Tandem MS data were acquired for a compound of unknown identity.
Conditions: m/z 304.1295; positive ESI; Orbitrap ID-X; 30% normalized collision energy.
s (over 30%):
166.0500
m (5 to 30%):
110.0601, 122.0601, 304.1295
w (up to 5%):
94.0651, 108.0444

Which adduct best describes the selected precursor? [M+H]+
What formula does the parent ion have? C15H18N3O4+
Give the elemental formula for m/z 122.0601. C7H8NO+
Name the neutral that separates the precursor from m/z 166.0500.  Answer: C7H10N2O
What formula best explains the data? C15H17N3O4
Annotated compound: 2,6-DIMETHOXY-N-[(2-METHOXYPYRIDIN-3-YL)METHYL]PYRIDINE-3-CARBOXAMIDE
Give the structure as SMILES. COc1ccc(C(=O)NCc2cccnc2OC)c(OC)n1
